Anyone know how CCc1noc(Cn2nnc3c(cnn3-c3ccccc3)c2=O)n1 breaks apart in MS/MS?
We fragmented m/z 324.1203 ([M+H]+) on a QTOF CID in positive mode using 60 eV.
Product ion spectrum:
large (>30%): 77.0384 [C6H5+] 113.0395 117.0699 116.0492 115.0543
medium (5-30%): 89.0381 114.0340 102.0335 126.1028 91.0545 171.0537 141.0475 81.0573 129.0465 142.0530
small (<5%): 69.0084 [C2HN2O+]
